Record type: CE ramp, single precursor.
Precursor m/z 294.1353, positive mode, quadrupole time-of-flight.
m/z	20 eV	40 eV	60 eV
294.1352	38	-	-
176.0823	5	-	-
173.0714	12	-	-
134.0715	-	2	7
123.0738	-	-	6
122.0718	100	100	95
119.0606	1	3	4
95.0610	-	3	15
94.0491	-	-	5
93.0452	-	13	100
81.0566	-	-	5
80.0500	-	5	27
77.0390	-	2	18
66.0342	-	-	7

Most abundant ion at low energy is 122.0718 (C6H8N3+); at high energy it is 93.0452 (C5H5N2+).
1. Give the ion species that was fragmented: [M+H]+
2. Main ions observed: 173.0714 C10H9N2O+, 122.0718 C6H8N3+, 95.0610 C5H7N2+, 93.0452 C5H5N2+, 77.0390 C6H5+
3. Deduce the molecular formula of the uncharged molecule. C16H15N5O
4. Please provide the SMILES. C1C(c2nc(-c3ccccc3)no2)CN1c1nccc(C)n1
